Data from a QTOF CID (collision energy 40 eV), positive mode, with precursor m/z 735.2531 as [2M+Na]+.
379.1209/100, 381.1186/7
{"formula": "C18H20N4O2S", "precursor_ion": "C36H40N8NaO4S2+"}
